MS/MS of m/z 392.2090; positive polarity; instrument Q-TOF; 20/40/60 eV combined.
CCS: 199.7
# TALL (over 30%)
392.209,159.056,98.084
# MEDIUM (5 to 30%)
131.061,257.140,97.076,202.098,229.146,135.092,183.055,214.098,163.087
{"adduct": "[M+H]+", "neutral_mass": "391.2008", "formula": "C22H25N5O2", "smiles": "n12ccccc1nc(CN1CCN(CC(=O)Nc3ccccc3C)CC1)cc2=O"}
